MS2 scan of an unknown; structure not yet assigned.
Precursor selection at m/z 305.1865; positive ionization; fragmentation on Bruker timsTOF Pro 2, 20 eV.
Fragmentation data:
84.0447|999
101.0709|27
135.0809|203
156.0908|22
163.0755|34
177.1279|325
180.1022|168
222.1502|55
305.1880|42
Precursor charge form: [M+H]+
What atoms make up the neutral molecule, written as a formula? C17H24N2O3
Contained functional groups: amide; lactam; benzene ring
Structure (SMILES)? Cc1ccc(C(C)C)c(OC(C)C(=O)NC2CNC(=O)C2)c1
Exam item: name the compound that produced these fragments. 2-[5-methyl-2-(propan-2-yl)phenoxy]-N-(5-oxopyrrolidin-3-yl)propanamide
